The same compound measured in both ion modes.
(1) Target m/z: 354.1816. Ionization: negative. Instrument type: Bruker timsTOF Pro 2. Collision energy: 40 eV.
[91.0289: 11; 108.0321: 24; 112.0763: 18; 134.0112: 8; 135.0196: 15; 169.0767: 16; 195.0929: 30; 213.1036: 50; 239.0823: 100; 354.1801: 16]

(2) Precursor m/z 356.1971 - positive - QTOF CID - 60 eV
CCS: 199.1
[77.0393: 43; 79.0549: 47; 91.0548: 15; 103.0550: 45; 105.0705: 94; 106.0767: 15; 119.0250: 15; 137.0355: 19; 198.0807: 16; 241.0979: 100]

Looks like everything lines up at 355.1889 from 354.1816 as [M-H]-; 355.1898 from 356.1971 as [M+H]+ neutral.
Q: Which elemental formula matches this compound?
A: C20H25N3O3
Q: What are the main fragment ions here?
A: from the [M+H]+ precursor, 241.0979 C14H13N2O2+; 105.0705 C8H9+; 103.0550 C8H7+; 79.0549 C6H7+; 77.0393 C6H5+
Q: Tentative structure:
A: Cc1ccc(Oc2ccc(NC(=O)N3CCC(O)C(C)C3)cn2)cc1C
